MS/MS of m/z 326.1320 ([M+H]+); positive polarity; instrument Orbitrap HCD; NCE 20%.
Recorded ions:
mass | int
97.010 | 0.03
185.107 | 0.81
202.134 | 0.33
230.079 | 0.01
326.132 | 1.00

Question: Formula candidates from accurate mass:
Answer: C18H19N3OS (-0.5 ppm), C17H21ClFNO2 (+0.7 ppm), C13H14F3N7 (-4.8 ppm), C19H20NO2P (+4.8 ppm); 22 CHNOPSFCl formulas within 5 ppm
Question: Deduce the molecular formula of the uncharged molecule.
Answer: C18H19N3OS
Question: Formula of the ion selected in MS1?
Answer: C18H20N3OS+
Question: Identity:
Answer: N-{2-[4-(1-methyl-1H-pyrazol-4-yl)phenyl]ethyl}-2-(thiophen-3-yl)acetamide
Question: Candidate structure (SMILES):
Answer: Cn1cc(-c2ccc(CCNC(=O)Cc3ccsc3)cc2)cn1
